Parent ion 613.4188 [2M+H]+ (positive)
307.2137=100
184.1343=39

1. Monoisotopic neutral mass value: 306.2056
2. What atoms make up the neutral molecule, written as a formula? C16H26N4O2
3. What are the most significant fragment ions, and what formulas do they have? 307.2137 C16H27N4O2+, 184.1343 C10H18NO2+
4. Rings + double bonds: 6
5. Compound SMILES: C1CC2(CO1)CN(Cc1nnc(C3CC3)n1C)CC(C)(C)O2
6. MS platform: Bruker timsTOF Pro 2
7. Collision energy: 20/40/60 eV combined
8. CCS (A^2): 248.5
